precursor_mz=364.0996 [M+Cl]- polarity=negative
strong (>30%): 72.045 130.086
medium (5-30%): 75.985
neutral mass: 329.1297
candidate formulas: C15H23NO5S (+1.5 ppm), C16H19N5OS (-2.5 ppm), C17H20N3O2P (+2.7 ppm), C16H16FN5O2 (+4.2 ppm); 22 CHNOPSFCl formulas within 5 ppm
formula: C15H23NO5S
rdbe: 5
smiles: c1cc(CCS(=O)(=O)NCC2(O)CCOCC2)ccc1OC
instrument: Orbitrap ID-X
collision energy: NCE 60%
